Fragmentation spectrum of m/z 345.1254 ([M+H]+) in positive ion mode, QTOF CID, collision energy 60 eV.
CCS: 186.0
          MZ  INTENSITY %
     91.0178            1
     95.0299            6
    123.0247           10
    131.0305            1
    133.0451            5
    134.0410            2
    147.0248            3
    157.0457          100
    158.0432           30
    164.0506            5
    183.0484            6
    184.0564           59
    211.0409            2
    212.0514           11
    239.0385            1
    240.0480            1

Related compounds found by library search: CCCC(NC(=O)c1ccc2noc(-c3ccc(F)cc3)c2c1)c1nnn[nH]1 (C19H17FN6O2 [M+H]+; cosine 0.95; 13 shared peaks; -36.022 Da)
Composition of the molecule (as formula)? C18H17FN2O4
Assigned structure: CC(CO)(CO)NC(=O)c1ccc2noc(-c3ccc(F)cc3)c2c1
